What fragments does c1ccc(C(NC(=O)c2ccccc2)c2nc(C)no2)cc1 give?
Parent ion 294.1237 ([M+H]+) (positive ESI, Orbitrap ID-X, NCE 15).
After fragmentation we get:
105.033	999	C7H5O+
132.044	361	C8H6NO+
145.076	150	C9H9N2+
173.071	901	C10H9N2O+
210.091	218	C14H12NO+
294.124	63	C17H16N3O2+
